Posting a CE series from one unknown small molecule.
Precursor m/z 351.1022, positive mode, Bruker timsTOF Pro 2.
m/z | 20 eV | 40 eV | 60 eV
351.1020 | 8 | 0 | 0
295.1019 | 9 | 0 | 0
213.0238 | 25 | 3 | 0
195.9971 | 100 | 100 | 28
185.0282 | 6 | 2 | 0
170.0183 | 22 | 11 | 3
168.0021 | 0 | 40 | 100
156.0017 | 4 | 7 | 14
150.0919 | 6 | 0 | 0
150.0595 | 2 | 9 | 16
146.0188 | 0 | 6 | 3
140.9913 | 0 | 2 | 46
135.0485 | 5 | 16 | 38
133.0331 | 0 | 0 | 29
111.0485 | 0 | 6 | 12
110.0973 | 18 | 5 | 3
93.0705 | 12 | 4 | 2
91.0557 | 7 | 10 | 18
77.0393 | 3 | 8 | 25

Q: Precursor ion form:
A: [M+H]+
Q: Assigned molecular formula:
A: C16H16ClFN4O2
Q: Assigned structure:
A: O=C(NC1CC(O)C12CCC2)c1cn(-c2cccc(Cl)c2F)nn1
